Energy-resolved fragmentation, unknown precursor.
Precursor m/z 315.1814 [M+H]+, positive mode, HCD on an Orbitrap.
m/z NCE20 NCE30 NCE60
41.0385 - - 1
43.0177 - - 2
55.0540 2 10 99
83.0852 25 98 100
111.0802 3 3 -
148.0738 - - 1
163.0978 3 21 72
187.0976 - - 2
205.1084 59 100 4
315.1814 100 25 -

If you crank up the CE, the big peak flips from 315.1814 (C17H23N4O2+) to 83.0852 (C6H11+).
1. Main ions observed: 205.1084 C10H13N4O+, 163.0978 C8H11N4+, 83.0852 C6H11+, 55.0540 C4H7+
2. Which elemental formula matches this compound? C17H22N4O2
3. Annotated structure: Cc1cc(C)c(-c2noc(C)n2)c(NC(=O)C2CCCCC2)n1
4. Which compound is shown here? N-[4,6-DIMETHYL-3-(5-METHYL-1,2,4-OXADIAZOL-3-YL)PYRIDIN-2-YL]CYCLOHEXANECARBOXAMIDE
